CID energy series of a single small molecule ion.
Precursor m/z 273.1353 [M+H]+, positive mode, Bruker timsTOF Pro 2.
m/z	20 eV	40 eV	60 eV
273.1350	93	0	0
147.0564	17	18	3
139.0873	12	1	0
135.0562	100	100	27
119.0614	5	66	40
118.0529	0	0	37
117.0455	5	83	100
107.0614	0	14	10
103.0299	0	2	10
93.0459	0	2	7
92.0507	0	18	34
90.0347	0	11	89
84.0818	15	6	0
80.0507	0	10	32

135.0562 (C7H7N2O+) dominates at low energy and 117.0455 (C7H5N2+) at high energy.
Can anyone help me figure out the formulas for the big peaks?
147.0564 C8H7N2O+; 139.0873 C7H11N2O+; 135.0562 C7H7N2O+; 119.0614 C7H7N2+; 118.0529 C7H6N2+; 117.0455 C7H5N2+; 107.0614 C6H7N2+; 92.0507 C6H6N+
Identify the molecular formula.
C14H16N4O2
Structure, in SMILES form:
Cc1ccn(Cc2noc(CC(C)C)n2)c(=O)c1C#N
